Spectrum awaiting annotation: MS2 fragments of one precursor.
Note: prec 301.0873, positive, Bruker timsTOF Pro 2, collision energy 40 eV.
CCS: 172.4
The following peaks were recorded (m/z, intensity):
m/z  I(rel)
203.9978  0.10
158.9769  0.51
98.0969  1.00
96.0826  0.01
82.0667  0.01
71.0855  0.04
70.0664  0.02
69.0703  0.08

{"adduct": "[M+H]+", "formula": "C14H18Cl2N2O", "name": "2-(3,5-dichlorophenyl)-N-(4-methylpiperidin-4-yl)acetamide", "smiles": "CC1(NC(=O)Cc2cc(Cl)cc(Cl)c2)CCNCC1"}
